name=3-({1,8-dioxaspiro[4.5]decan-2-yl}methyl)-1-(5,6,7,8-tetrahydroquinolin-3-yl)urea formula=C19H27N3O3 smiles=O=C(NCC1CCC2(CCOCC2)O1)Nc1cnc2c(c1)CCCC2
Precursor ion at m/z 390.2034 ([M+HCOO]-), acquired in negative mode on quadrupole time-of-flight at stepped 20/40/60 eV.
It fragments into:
390.2032/2%; 344.1982/100% (C19H26N3O3-); 196.0983/5% (C10H14NO3-); 147.0929/95% (C9H11N2-); 119.0610/6% (C7H7N2-)
Collision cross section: 205.1
